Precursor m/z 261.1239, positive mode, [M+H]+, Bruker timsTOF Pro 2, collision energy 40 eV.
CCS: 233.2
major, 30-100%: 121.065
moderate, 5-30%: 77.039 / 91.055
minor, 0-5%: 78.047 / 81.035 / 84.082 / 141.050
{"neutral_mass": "260.1161", "precursor_ion": "C14H17N2O3+", "fragments": "121.065 C8H9O+; 91.055 C7H7+; 78.047 C6H6+; 77.039 C6H5+", "diagnostic_ions": "121.065 = methoxybenzyl; 91.055 = benzyl/tropylium; 77.039 = phenyl", "formula": "C14H16N2O3", "rdbe": "8", "groups": "methoxy; urea; benzene ring; furan", "smiles": "COc1ccc(CNC(=O)NCc2ccco2)cc1"}
